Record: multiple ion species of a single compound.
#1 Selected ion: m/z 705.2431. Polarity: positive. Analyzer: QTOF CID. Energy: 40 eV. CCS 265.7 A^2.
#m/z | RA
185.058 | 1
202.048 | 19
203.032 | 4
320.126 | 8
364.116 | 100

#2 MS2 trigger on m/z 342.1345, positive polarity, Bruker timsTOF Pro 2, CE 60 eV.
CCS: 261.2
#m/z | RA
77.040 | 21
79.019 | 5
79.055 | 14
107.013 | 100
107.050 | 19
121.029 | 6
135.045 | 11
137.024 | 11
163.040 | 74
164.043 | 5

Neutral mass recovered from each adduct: 341.1269 from 705.2431 as [2M+Na]+; 341.1272 from 342.1345 as [M+H]+.
Formula	C19H19NO5
Fragments	from the [M+H]+ precursor, 163.040 C9H7O3+, 107.050 C7H7O+, 107.013 C6H3O2+, 79.055 C6H7+, 77.040 C6H5+
Smiles	c1ccc2c(c1C(=O)NC(C(=O)O)c1cc(C)cc(C)c1)OCCO2
